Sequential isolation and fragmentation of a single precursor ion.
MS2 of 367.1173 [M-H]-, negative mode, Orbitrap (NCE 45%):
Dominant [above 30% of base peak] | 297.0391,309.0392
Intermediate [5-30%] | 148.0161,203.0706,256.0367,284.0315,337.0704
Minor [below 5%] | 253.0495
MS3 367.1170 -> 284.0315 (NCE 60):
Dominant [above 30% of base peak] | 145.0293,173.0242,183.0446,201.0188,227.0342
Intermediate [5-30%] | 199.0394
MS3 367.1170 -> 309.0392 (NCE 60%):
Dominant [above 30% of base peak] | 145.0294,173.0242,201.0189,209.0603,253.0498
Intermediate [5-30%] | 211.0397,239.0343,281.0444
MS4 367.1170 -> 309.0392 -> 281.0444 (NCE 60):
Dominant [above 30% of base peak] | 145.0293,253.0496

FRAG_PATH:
C21H19O6- -(C6H11)-> C15H8O6-
C21H19O6- -(C4H10)-> C17H9O6- -(CO)-> C16H9O5-
{"formula": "C21H20O6", "class": "Phenylpropanoids and polyketides > Isoflavonoids > Hydroxyisoflavonoids", "smiles": "COc1c(CC=C(C)C)c(O)cc2oc(=O)c(-c3ccc(O)cc3O)cc12", "name": "Glycycoumarin", "reported_from": "Glycyrrhiza uralensis, Glycyrrhiza glabra, Glycyrrhiza aspera and others"}
